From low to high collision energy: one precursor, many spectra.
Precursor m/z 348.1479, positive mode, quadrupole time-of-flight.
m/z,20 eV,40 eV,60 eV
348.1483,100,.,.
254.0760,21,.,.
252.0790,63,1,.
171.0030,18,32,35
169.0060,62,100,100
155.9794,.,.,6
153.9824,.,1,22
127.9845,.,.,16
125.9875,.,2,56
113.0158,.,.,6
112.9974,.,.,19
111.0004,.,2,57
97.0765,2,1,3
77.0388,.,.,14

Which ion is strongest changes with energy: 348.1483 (C18H23ClN3O2+) at the low end, 169.0060 (C8H6ClO2+) at the high end.
What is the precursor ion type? [M+H]+. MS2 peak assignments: 252.0790 C13H15ClNO2+; 169.0060 C8H6ClO2+; 111.0004 C6H4Cl+; 77.0388 C6H5+. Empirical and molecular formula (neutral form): C18H22ClN3O2. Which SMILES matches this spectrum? CCc1nccn1C1CCCN(C(=O)c2cc(Cl)ccc2OC)C1.
